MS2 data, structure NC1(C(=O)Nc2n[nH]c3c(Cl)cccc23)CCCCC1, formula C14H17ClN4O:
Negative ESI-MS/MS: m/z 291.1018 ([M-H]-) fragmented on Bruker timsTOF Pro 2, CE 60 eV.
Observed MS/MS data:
107.050 12 C7H7O-
112.006 20
130.041 16 C7H4N3-
157.029 28
157.982 3
165.011 34
166.017 100 C7H5ClN3-
Collision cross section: 169.3
